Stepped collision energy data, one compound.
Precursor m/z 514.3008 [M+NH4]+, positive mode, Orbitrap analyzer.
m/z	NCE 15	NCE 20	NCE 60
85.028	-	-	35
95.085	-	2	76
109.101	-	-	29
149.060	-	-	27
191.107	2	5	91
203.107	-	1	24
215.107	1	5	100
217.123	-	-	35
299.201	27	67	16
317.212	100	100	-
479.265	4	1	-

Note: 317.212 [C20H29O3+] is the top peak at low CE, replaced by 215.107 [C14H15O2+] once the energy is high.
- Proposed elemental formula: C26H40O9
- Annotated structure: C1CC2(O)Cc3c(cc(C(C)C)c(OC4OC(CO)C(O)C(O)C4O)c3O)CCC2C(C)(C)C1O
